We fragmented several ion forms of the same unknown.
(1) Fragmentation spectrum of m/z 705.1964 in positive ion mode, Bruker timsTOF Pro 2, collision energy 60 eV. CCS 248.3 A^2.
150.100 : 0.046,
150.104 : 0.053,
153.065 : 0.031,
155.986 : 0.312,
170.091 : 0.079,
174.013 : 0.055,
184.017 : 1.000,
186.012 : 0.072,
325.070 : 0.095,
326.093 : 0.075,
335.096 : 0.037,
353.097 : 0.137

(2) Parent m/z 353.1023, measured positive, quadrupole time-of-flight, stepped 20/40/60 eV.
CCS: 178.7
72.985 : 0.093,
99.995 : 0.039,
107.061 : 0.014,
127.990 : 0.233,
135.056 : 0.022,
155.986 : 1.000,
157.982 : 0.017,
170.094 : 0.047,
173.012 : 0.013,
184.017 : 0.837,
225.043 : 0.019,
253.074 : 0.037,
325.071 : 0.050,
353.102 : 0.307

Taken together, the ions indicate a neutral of 352.0946 from 705.1964 as [2M+H]+; 352.0950 from 353.1023 as [M+H]+.
Formula: C15H17ClN4O4
Fragments: from the [2M+H]+ precursor, 325.070 C13H14ClN4O4+; 155.986 C6H3ClNO2+
Smiles: CCOc1ncc(C(=O)NC2COCC2Oc2cn[nH]c2)cc1Cl
